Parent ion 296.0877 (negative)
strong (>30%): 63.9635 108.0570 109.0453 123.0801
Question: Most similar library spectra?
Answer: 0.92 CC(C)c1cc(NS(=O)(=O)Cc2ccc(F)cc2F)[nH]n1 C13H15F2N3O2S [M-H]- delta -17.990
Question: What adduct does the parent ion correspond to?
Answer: [M-H]-
Question: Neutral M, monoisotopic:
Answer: 297.0947
Question: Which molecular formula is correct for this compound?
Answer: C13H16FN3O2S
Question: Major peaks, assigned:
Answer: 109.0453 C7H6F-; 108.0570 C5H6N3-; 63.9635 O2S-
Question: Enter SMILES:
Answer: CC(C)c1cc(NS(=O)(=O)Cc2cccc(F)c2)[nH]n1
Question: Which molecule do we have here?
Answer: 1-(3-fluorophenyl)-N-[3-(propan-2-yl)-1H-pyrazol-5-yl]methanesulfonamide
Question: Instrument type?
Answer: Bruker timsTOF Pro 2
Question: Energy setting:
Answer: 60 eV
Question: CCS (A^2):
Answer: 165.8
